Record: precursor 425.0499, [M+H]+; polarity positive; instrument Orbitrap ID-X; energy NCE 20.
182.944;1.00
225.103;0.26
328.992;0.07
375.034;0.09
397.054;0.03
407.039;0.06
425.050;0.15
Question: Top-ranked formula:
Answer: C21H17BrN2O3
Question: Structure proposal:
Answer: O=C(Nc1ccc2c(c1)N(C(=O)c1ccco1)CCC2)c1ccccc1Br
